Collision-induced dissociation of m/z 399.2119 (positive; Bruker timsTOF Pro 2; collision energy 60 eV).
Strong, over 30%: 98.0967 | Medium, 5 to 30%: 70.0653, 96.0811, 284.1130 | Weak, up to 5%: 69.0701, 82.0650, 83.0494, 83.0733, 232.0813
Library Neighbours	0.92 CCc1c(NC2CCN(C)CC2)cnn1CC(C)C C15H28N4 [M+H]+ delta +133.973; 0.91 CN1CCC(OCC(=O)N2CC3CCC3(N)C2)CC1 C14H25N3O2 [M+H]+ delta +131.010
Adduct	[M+H]+
Neutral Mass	398.2042
Formula	C18H25F3N6O
Precursor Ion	C18H26F3N6O+
Smiles	Cc1c(NC2CCN(CC3CCOC3)CC2)nn2c(C(F)(F)F)nnc2c1C
